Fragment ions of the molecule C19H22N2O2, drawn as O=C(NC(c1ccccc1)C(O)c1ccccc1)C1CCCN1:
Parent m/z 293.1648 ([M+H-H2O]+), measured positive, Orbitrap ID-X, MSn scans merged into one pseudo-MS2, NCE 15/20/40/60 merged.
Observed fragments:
**dominant [30-100%]** 70.0649 [C4H8N+]; 91.0540 [C7H7+]; 178.0776 [C14H10+]; 196.1120 [C14H14N+]
**intermediate [5-30%]** 118.0649 [C8H8N+]; 179.0854 [C14H11+]; 224.1071 [C15H14NO+]; 293.1651 [C19H21N2O+]
